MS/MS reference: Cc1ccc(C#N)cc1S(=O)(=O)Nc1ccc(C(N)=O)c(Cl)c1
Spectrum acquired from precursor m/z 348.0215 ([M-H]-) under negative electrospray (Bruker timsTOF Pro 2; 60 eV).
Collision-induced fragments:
114.0344/10; 118.0293/6 "C7H4NO-";
131.0375/11; 132.0450/8;
133.0409/8 "C7H5N2O-"; 134.0069/100 "C7H4NS-";
162.0024/46 "C8H4NOS-"; 169.0174/8 "C7H6ClN2O-"
